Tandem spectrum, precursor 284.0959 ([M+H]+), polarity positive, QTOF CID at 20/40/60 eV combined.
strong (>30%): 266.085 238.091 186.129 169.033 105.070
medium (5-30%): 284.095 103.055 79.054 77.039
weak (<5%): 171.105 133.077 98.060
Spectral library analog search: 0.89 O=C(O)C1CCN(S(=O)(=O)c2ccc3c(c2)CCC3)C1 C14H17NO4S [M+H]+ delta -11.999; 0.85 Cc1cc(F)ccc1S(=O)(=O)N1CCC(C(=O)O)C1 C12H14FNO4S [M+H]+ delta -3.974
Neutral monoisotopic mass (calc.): 283.0878
Possible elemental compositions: C13H17NO4S (+2.8 ppm), C11H19F2NOS2 (+3.6 ppm), C8H18ClN5O2S (+5.8 ppm), C10H21NO4S2 (-9.1 ppm); 26 CHNOPSFCl formulas within 10 ppm
Based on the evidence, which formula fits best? C13H17NO4S
Fingerprint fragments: 77.039 = phenyl
Resolved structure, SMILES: Cc1ccc(S(=O)(=O)N2CCC(C(=O)O)C2)cc1C
